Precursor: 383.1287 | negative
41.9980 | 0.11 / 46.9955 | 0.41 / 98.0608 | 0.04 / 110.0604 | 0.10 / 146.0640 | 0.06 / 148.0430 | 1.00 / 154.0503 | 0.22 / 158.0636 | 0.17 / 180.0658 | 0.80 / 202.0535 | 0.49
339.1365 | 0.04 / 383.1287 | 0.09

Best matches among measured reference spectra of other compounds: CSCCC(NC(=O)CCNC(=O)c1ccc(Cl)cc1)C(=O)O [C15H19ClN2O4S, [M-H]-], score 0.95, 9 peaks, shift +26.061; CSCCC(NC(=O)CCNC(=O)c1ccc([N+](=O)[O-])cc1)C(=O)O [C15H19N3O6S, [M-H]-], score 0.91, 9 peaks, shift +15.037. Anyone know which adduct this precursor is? [M-H]-. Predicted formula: C17H24N2O6S. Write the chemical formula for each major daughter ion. 202.0535 C8H12NO3S-, 180.0658 C9H10NO3-, 154.0503 C7H8NO3-, 148.0430 C5H10NO2S-, 46.9955 CH3S-. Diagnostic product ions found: 41.9980 = cyanate. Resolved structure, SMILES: COc1ccc(C(=O)NCCC(=O)NC(CCSC)C(=O)O)cc1OC. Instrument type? Orbitrap ID-X. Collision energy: 30% (normalized).
